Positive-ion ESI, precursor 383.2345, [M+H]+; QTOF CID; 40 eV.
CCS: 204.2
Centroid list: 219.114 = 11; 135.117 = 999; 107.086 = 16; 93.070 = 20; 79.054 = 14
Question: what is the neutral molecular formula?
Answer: C23H30N2O3
Question: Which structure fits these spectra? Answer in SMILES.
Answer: c1(C(=O)O)ccc(CN2CCN(C(=O)C34CC5CC(CC(C5)C3)C4)CC2)cc1
Question: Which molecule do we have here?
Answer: 4-{[4-(adamantane-1-carbonyl)piperazin-1-yl]methyl}benzoic acid
